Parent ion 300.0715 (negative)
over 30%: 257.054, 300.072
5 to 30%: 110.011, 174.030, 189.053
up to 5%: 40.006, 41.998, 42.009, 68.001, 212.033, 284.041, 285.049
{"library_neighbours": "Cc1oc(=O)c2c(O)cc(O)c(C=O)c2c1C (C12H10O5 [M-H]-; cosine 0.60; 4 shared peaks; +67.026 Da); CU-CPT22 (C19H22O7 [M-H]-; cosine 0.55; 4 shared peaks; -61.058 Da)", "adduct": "[M-H]-", "candidate_formulas": "C11H10F3N5O2 (+0.4 ppm), C13H16FNO4S (+1.2 ppm), C10H21Cl2N3OS (+1.8 ppm); 22 CHNOPSFCl formulas within 5 ppm", "formula": "C11H10F3N5O2", "precursor_ion": "C11H9F3N5O2-", "smiles": "c1(C(OC)C(=O)Nc2nn[nH]n2)ccccc1C(F)(F)F", "instrument": "Orbitrap ID-X", "collision_energy": "merged NCE 20/30/60"}
